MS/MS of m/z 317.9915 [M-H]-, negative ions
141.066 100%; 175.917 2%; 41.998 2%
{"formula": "C10H14BrN3O2S", "fragments": "141.066 C6H9N2O2-", "smiles": "C(NC(=O)Nc1cscc1Br)(C(N)=O)C(C)C", "instrument": "Orbitrap ID-X", "collision_energy": "NCE 20%"}
